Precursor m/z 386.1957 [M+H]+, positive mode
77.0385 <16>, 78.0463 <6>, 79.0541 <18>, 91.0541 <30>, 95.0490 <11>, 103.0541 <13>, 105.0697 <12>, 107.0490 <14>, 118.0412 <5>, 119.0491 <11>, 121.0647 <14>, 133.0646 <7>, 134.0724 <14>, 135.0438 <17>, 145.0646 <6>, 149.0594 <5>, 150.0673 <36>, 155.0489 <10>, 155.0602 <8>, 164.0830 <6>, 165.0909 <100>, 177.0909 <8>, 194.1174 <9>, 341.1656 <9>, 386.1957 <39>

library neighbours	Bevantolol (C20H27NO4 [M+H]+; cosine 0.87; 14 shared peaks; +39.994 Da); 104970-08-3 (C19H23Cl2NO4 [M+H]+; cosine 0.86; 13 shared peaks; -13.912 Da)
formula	C22H27NO5
fragments	165.0909 C10H13O2+, 150.0673 C9H10O2+, 135.0438 C8H7O2+, 91.0541 C7H7+, 79.0541 C6H7+
diagnostic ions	121.0647 = methoxybenzyl; 107.0490 = hydroxybenzyl; 91.0541 = benzyl/tropylium; 77.0385 = phenyl
smiles	COc1ccc(CCNC(=O)COc2cccc3c2OC(C)(C)C3)cc1OC
instrument	Orbitrap ID-X, MSn scans merged into one pseudo-MS2
collision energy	stepped or merged NCE 20/30/40/60
